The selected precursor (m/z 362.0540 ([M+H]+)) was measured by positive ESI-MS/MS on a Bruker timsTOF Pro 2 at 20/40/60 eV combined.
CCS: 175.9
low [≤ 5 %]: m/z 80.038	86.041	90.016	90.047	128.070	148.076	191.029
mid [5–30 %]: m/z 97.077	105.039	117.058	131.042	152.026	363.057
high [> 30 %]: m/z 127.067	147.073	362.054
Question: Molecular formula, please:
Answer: C14H14ClF2N3O2S
Question: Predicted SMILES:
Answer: Cc1nn(C)c(S(=O)(=O)N2Cc3cccc(Cl)c3C2)c1C(F)F
Question: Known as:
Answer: 4-chloro-2-{[4-(difluoromethyl)-1,3-dimethyl-1H-pyrazol-5-yl]sulfonyl}-2,3-dihydro-1H-isoindole
